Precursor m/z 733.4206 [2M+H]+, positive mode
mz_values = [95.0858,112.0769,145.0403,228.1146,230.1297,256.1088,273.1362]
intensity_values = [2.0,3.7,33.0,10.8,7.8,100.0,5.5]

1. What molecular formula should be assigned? C21H26N4O2
2. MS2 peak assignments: 256.1088 C14H14N3O2+; 228.1146 C13H14N3O+; 145.0403 C8H5N2O+
3. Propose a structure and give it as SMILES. O=C(NCCC1=CCCC1)N1CCC(c2nc(-c3ccccc3)no2)CC1
4. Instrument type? Bruker timsTOF Pro 2
5. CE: 60 eV
6. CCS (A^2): 270.9
